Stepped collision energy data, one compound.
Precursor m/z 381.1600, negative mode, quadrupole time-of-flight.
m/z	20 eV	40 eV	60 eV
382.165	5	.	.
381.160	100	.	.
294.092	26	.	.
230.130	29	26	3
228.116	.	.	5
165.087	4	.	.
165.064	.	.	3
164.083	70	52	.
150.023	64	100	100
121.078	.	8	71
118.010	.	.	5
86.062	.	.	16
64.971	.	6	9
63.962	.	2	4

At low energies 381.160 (C17H25N4O4S-) dominates the spectrum; 150.023 (C4H8NO3S-) does so at high energies.
ADDUCT	[M-H]-
FORMULA	C17H26N4O4S
NAME	3-[3-(morpholine-4-sulfonyl)piperidine-1-carbonyl]-4,5,6,7-tetrahydro-2H-indazole
SMILES	O=S(=O)(C1CCCN(C(=O)c2[nH]nc3c2CCCC3)C1)N1CCOCC1
